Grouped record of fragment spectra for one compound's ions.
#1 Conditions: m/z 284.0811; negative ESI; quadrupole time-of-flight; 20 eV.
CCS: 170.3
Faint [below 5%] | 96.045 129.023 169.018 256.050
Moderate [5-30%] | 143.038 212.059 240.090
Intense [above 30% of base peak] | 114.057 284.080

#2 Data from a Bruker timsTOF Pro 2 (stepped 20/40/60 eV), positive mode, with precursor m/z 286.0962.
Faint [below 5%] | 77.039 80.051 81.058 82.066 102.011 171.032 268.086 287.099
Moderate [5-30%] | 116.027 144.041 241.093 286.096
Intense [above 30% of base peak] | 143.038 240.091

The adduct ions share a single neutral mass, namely 285.0884 from 284.0811 as [M-H]-, 285.0889 from 286.0962 as [M+H]+.
{"formula": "C12H16ClN3O3", "fragments": "from the [M+H]+ precursor, 240.091 C11H15ClN3O+; 143.038 C6H8ClN2+; 82.066 C5H8N+; 81.058 C5H7N+; 80.051 C5H6N+", "smiles": "C1(NC(=O)Cn2nc(C)c(Cl)c2C)(C(=O)O)CCC1"}
